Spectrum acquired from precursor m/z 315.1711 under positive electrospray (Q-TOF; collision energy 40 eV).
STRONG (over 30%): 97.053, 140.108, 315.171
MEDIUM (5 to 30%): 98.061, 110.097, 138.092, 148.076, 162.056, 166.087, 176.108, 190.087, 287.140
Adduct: [M+H]+
Formula: C18H22N2O3
Name: N-(3,4-dihydro-2H-1-benzopyran-6-yl)-4-methyl-2-(2-methylpropyl)-1,3-oxazole-5-carboxamide
Smiles: Cc1nc(CC(C)C)oc1C(=O)Nc1ccc2c(c1)CCCO2
